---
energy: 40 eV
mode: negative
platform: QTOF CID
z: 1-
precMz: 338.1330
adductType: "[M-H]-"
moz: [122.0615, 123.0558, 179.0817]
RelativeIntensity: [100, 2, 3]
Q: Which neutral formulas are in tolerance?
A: C16H19F2N3O3 (+2.4 ppm), C20H22NO2P (+4.3 ppm), C9H22FN9S2 (-6.1 ppm); 48 CHNOPSFCl formulas within 10 ppm
Q: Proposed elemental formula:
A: C16H19F2N3O3
Q: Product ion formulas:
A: 179.0817 C9H11N2O2-; 122.0615 C7H8NO-
Q: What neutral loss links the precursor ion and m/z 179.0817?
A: C7H7F2NO
Q: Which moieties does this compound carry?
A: urea, benzene ring
Q: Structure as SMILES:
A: Cc1noc(C)c1CN(C)C(=O)NCc1cccc(OC(F)F)c1
Q: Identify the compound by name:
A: 1-{[3-(difluoromethoxy)phenyl]methyl}-3-[(3,5-dimethyl-1,2-oxazol-4-yl)methyl]-3-methylurea
